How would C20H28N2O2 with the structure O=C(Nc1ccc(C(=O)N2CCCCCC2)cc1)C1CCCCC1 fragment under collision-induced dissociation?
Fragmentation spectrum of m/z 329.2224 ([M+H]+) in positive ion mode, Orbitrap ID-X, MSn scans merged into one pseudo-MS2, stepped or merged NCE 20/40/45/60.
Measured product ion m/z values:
TALL: 120.044 [C7H6NO+],329.222 [C20H29N2O2+]
MEDIUM: 55.054 [C4H7+],65.038 [C5H5+],83.085 [C6H11+],92.049 [C6H6N+],126.091 [C7H12NO+],230.118 [C14H16NO2+]
